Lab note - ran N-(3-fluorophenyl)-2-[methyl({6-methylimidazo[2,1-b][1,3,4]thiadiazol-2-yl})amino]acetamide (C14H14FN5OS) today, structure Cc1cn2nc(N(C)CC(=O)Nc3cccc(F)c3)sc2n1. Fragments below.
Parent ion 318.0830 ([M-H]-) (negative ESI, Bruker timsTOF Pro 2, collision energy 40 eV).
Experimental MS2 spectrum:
{83.992, 4} {96.986, 4} {106.041, 7} {110.041, 27} [C6H5FN-] {111.002, 20} {112.010, 100} {113.018, 31} {119.036, 5} {120.044, 33} [C7H6NO-] {135.036, 14} [C7H4FN2-] {136.020, 5} {206.074, 38}
Collision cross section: 177.0
